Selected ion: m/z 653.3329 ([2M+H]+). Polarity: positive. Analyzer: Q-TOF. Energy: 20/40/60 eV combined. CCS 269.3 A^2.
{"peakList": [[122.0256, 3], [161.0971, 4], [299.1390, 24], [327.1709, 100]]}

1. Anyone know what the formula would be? C19H22N2O3
2. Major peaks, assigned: 327.1709 C19H23N2O3+; 299.1390 C17H19N2O3+; 161.0971 C11H13O+
3. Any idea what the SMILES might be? CCOc1cc(C(=O)N2CCC(c3ccc(OC)cc3)C2)ccn1
